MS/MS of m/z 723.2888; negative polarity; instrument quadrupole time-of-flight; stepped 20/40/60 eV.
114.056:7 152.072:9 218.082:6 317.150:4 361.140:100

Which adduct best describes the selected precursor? [2M-H]-
Formula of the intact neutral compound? C18H22N2O6
Give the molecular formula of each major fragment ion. 361.140 C18H21N2O6-; 317.150 C17H21N2O4-; 218.082 C12H12NO3-; 152.072 C8H10NO2-; 114.056 C5H8NO2-
Name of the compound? (2R)-1-[1-(2,4-dimethoxyphenyl)-5-oxopyrrolidine-3-carbonyl]pyrrolidine-2-carboxylic acid
Top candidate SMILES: COc1ccc(N2CC(C(=O)N3CCCC3C(=O)O)CC2=O)c(OC)c1
